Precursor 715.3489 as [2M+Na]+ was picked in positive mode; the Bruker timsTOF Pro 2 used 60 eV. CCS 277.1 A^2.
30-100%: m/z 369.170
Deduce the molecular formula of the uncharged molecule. C21H22N4O
